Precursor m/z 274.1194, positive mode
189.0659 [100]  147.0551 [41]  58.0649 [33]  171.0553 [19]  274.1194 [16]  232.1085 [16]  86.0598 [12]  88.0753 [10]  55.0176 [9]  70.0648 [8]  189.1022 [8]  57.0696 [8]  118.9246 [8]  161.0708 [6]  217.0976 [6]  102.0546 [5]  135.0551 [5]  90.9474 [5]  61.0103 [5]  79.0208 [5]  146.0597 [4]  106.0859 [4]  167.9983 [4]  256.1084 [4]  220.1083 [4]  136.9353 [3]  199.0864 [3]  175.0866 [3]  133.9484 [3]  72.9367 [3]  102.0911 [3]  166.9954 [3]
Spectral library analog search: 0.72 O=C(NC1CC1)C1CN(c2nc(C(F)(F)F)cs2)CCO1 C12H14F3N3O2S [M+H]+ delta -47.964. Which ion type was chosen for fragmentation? [M+H]+. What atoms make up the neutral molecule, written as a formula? C14H15N3O3. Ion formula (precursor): C14H16N3O3+. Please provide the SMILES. CC1C(=O)N(c2ccc3c(c2)NC(=O)CC3)C(=O)N1C. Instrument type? Orbitrap ID-X. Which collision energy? NCE 45%.
